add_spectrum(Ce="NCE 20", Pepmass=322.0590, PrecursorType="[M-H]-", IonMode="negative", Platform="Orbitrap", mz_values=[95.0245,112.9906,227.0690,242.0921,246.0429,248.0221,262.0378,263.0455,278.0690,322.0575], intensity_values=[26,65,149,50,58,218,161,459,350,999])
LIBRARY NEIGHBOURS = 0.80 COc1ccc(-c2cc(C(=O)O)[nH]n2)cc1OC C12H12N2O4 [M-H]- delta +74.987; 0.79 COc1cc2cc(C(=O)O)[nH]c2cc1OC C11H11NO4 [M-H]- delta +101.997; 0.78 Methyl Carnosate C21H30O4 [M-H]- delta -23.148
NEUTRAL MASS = 323.0673
FORMULA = C14H14ClN3O4
FRAGMENTS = 278.0690 C13H13ClN3O2-, 262.0378 C12H9ClN3O2-, 248.0221 C11H7ClN3O2-
GROUPS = carboxylic acid; methoxy; benzene ring; aryl chloride
SMILES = COc1ccc(CNc2nc(Cl)cnc2C(=O)O)c(OC)c1
